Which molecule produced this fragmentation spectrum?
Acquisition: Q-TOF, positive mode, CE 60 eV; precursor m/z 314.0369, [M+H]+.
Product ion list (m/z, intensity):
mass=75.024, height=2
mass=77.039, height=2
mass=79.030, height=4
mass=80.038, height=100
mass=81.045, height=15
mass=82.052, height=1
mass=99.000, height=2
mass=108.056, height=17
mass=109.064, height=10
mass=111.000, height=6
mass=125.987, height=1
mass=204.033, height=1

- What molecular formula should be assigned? C12H12ClN3O3S
- Annotated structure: COc1ccc(Cl)cc1S(=O)(=O)N(C)c1cnccn1
